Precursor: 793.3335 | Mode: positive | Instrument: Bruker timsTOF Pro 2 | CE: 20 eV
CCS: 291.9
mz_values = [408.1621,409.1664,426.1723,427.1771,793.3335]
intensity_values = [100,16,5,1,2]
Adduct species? [2M+Na]+. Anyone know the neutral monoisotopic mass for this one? 385.1723. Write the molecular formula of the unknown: C19H28FNO4S.
